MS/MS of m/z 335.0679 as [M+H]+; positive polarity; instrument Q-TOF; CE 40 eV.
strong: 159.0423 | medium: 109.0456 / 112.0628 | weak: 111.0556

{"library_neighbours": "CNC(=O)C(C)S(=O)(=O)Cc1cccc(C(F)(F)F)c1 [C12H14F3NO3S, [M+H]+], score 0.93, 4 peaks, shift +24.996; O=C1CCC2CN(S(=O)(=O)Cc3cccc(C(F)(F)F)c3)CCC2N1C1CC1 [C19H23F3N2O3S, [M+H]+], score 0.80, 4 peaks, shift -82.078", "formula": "C13H13F3N2O3S", "fragments": "159.0423 C8H6F3+; 112.0628 C5H8N2O+", "smiles": "Cc1noc(NS(=O)(=O)Cc2cccc(C(F)(F)F)c2)c1C"}
